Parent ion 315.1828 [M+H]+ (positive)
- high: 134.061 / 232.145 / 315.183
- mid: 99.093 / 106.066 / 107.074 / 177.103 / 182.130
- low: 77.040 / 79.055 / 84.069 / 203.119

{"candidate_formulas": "C17H22N4O2 (+4.0 ppm), C9H27ClN8S (-4.0 ppm), C13H28ClFN2O3 (-5.5 ppm); 26 CHNOPSFCl formulas within 10 ppm", "formula": "C17H22N4O2", "smiles": "Cc1ccc(CC(=O)N2CCN(Cc3cc(C)on3)CC2)cn1", "instrument": "Bruker timsTOF Pro 2", "collision_energy": "stepped 20/40/60 eV", "ccs": "170.9"}
